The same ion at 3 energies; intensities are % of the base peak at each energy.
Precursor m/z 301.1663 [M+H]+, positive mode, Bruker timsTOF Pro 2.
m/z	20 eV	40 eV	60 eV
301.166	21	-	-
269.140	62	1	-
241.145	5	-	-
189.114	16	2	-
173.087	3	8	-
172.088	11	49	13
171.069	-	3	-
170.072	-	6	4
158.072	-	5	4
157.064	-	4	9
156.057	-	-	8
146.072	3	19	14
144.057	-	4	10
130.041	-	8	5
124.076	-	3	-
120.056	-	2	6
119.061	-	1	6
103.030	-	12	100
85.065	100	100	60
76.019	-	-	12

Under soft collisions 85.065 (C5H9O+) leads; under hard collisions 103.030 (C6H3N2+) leads.
Q: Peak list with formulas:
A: 269.140 C15H17N4O+, 189.114 C10H13N4+, 172.088 C10H10N3+, 146.072 C8H8N3+, 103.030 C6H3N2+, 85.065 C5H9O+, 76.019 C5H2N+
Q: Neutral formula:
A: C16H20N4O2
Q: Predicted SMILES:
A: COC1(C(=O)N2CCN(c3cccc(C#N)n3)CC2)CCC1
